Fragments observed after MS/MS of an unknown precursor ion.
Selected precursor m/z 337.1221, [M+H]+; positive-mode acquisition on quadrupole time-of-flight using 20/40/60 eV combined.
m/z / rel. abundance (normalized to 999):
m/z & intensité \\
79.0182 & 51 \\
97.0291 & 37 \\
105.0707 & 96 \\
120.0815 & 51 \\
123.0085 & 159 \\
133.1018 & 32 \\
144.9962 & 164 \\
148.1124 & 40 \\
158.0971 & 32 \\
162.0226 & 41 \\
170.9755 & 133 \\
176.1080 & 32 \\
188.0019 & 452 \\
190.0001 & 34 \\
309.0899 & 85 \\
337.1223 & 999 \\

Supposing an [M+H]+ ion, M works out to 337.1221 - 1.0073 = 336.1148 Da.
Neutral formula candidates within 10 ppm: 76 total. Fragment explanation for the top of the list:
C15H18FN4O2P -0.9 ppm, 98%
C16H20N2O4S +1.3 ppm, 100%
C16H18ClFN4O -1.5 ppm, 98%
C13H21FN2O5S -2.1 ppm, 98%
C12H19F2N4O3P -4.3 ppm, 100%
Result: C16H20N2O4S (+1.3 ppm, RDBE 8). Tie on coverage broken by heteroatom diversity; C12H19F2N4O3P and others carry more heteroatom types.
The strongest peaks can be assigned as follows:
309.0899 C14H17N2O4S+, loss of ethylene (C2H4)
188.0019 C6H6NO4S+, loss of C10H15N
170.9755 C6H3O4S+, loss of C10H18N2
144.9962 C5H5O3S+, loss of C11H16N2O
120.0815 C8H10N+, loss of C8H11NO4S
105.0707 C8H9+, loss of C8H12N2O4S
79.0182 C5H3O+, loss of C11H18N2O3S
Matched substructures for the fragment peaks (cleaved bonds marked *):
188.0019 *C(=O)c1cc(S(N)(=O)=O)c(C)o1
170.9755 *C(=O)c1cc(S(*)(=O)=O)c(C)o1
144.9962 *c1cc(S(*)(=O)=O)c(C)o1
79.0182 *c1cc(*)c(C)o1
We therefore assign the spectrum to Cc1oc(C(=O)Nc2cc(CC)ccc2CC)cc1S(N)(=O)=O, a compound of formula C16H20N2O4S.
